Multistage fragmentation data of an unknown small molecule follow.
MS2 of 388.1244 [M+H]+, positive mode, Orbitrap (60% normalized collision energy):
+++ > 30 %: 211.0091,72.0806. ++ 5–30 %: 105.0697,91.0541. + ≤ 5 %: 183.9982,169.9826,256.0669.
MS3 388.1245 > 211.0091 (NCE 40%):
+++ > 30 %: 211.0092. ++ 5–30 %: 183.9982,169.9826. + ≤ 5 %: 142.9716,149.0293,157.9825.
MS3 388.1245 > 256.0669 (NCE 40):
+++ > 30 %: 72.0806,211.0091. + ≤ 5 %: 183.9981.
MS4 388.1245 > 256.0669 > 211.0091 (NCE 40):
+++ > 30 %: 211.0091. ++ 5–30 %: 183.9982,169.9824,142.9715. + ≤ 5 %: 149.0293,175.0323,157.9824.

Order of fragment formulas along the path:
C20H23ClN3OS+ -(C11H15NO)-> C9H8ClN2S+
C20H23ClN3OS+ -(C9H8O)-> C11H15ClN3S+ -(C2H7N)-> C9H8ClN2S+
1. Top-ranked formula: C20H22ClN3OS
2. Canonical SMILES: CN(C)CCN(C(=O)CCc1ccccc1)c1nc2c(Cl)cccc2s1
